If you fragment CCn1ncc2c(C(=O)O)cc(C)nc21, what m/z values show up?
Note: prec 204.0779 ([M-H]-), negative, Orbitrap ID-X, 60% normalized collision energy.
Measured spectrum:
Mz: 116.0252 | rel_int: 1.000; Mz: 131.0486 | rel_int: 0.941; Mz: 118.0534 | rel_int: 0.582; Mz: 160.0878 | rel_int: 0.409; Mz: 110.0609 | rel_int: 0.322; Mz: 120.0201 | rel_int: 0.237; Mz: 134.0358 | rel_int: 0.217; Mz: 117.0457 | rel_int: 0.172; Mz: 132.0564 | rel_int: 0.130; Mz: 133.0769 | rel_int: 0.080; Mz: 92.0502 | rel_int: 0.065; Mz: 93.0091 | rel_int: 0.065; Mz: 147.0437 | rel_int: 0.045; Mz: 130.0407 | rel_int: 0.042; Mz: 64.0188 | rel_int: 0.041; Mz: 41.0141 | rel_int: 0.041
